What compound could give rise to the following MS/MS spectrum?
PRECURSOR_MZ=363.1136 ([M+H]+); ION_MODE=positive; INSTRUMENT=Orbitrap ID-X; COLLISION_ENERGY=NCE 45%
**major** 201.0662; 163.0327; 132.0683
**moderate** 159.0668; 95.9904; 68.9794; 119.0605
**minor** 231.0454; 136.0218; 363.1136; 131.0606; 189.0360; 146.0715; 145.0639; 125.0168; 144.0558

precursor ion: C17H15N8S+
formula: C17H14N8S
groups: benzene ring, pyrazole
name: c-Met inhibitor 1
smiles: Cn1cc(-c2ccc3nnc(Sc4ccc5nn(C)cc5c4)n3n2)cn1
